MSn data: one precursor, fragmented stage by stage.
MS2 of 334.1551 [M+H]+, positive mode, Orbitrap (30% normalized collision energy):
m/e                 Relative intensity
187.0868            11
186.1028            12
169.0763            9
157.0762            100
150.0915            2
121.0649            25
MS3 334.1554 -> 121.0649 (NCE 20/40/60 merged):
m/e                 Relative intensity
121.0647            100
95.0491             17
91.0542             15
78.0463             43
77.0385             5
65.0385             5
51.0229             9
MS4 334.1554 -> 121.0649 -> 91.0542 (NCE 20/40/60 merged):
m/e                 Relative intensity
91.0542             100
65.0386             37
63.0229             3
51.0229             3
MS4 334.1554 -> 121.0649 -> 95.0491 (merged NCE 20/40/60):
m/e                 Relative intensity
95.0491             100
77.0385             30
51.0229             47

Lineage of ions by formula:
C20H20N3O2+ -(C12H11N3O)-> C8H9O+ -(CH2O)-> C7H7+
C20H20N3O2+ -(C12H11N3O)-> C8H9O+ -(C2H2)-> C6H7O+
Formula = C20H19N3O2
Smiles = COc1ccc(CC(=O)N2CC(c3cnc4ccccc4n3)C2)cc1
